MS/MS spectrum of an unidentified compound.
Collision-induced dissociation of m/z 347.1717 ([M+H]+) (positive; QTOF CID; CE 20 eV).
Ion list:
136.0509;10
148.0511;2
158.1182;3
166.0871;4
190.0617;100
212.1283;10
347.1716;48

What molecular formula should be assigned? C17H22N4O4. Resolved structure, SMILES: CCOC(=O)C1CCCN(C(=O)CCn2nc3ccccn3c2=O)C1. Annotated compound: ethyl 1-(3-{3-oxo-2H,3H-[1,2,4]triazolo[4,3-a]pyridin-2-yl}propanoyl)piperidine-3-carboxylate.
